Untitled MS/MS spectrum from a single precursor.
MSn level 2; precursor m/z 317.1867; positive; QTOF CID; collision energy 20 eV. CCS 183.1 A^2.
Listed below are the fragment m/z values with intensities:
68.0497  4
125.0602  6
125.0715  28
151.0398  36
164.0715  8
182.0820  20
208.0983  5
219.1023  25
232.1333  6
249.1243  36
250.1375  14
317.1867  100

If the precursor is [M+H]+, then M = 317.1867 - 1.0073 = 316.1794 Da.
For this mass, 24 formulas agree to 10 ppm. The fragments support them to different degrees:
C11H24N8OS +0.1 ppm, 93%
C18H24N2O3 +2.3 ppm, 93%
C13H25ClN6O +5.0 ppm, 93%
C12H25N6O2P +5.6 ppm, 93%
Tied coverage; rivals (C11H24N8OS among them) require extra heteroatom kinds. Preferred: C18H24N2O3, +2.3 ppm, RDBE 8.
Fragments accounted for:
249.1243 C13H17N2O3+, loss of C5H8
219.1023 C13H15O3+, loss of C5H10N2
182.0820 C9H12NO3+, loss of C9H13N
164.0715 C9H10NO2+, loss of C9H15NO
151.0398 C8H7O3+, loss of C10H18N2
125.0715 C6H9N2O+, loss of C12H16O2
125.0602 C7H9O2+, loss of C11H16N2O
Rough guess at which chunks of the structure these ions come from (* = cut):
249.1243 *Oc1ccc(C(=O)N(C)C(C)CC#N)cc1OC
219.1023 *C(=O)c1ccc(OC2CCCC2)c(OC)c1
182.0820 *Oc1ccc(C(=O)N(*)C)cc1OC
164.0715 *c1ccc(C(=O)N(*)C)cc1OC
Identified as N-(1-cyanopropan-2-yl)-4-(cyclopentyloxy)-3-methoxy-N-methylbenzamide (C18H24N2O3); SMILES: COc1cc(C(=O)N(C)C(C)CC#N)ccc1OC1CCCC1
